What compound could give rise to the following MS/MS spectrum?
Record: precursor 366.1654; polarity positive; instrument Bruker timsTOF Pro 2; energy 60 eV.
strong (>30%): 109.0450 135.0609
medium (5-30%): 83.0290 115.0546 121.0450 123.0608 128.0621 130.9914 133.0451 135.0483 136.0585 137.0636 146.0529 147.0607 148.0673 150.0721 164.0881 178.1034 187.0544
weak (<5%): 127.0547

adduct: [M+H]+
formula: C18H24FN3O2S
smiles: C1C(c2ccc(F)cc2)CN(S(=O)(=O)c2cn(CC(C)C)cn2)C1C
